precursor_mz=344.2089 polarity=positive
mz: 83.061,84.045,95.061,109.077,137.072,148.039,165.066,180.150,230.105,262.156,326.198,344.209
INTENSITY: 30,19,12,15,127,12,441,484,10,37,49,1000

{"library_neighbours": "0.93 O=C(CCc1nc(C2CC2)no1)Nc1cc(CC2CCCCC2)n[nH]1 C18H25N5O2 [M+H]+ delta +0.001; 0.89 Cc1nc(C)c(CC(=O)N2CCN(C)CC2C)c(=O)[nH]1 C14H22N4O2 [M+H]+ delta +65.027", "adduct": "[M+H]+", "formula": "C18H25N5O2", "fragments": "326.198 C18H24N5O+, 180.150 C10H18N3+, 165.066 C8H9N2O2+, 137.072 C7H9N2O+, 83.061 C4H7N2+", "rdbe": "9", "groups": "amide; pyrazole", "name": "N-(5-cycloheptyl-1H-pyrazol-3-yl)-3-(3-cyclopropyl-1,2,4-oxadiazol-5-yl)propanamide", "smiles": "O=C(CCc1nc(C2CC2)no1)Nc1cc(C2CCCCCC2)[nH]n1", "instrument": "Bruker timsTOF Pro 2", "collision_energy": "20 eV", "ccs": "191.6"}
